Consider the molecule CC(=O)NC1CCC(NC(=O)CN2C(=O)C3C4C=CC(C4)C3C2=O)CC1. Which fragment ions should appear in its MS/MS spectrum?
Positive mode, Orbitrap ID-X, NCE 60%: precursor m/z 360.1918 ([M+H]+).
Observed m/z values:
masses = [43.0177,56.0492,60.0441,79.0538,81.0695,98.0960,110.0232,140.1066]
heights = [7,7,88,16,100,34,57,21]
